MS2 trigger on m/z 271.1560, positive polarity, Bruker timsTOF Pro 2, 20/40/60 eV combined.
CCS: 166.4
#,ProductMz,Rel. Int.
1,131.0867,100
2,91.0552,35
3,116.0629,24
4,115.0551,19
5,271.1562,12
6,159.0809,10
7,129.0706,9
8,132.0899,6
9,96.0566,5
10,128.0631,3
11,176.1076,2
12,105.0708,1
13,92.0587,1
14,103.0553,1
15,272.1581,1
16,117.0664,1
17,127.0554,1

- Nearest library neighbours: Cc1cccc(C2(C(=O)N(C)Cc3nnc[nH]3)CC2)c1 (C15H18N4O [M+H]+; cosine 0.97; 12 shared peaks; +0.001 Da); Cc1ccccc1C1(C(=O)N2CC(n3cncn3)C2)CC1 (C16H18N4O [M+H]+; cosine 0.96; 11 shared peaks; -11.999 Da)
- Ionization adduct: [M+H]+
- Anyone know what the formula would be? C15H18N4O
- Top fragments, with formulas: 131.0867 C10H11+, 116.0629 C9H8+, 91.0552 C7H7+
- Resolved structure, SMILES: Cc1cccc(C2(C(=O)NC(C)c3nc[nH]n3)CC2)c1
